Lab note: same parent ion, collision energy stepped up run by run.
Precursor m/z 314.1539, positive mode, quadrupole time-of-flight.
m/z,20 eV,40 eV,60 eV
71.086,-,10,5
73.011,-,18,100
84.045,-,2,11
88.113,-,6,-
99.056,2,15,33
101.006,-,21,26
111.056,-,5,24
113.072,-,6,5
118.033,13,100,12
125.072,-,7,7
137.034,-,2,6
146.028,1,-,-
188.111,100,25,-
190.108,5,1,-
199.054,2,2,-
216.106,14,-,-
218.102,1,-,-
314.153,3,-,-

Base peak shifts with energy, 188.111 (C9H18NOS+) first, then 73.011 (C3H5S+) at the top of the ramp.
1. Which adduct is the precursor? [M+H]+
2. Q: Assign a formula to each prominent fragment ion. 216.106 C10H18NO2S+; 188.111 C9H18NOS+; 118.033 C4H8NOS+; 111.056 C5H7N2O+; 101.006 C4H5OS+; 99.056 C4H7N2O+; 84.045 C4H6NO+; 73.011 C3H5S+
3. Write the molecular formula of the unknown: C14H23N3O3S
4. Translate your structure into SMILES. c1(NC(=O)C(C)SCC(=O)NC(C)C(C)C)cc(C)on1
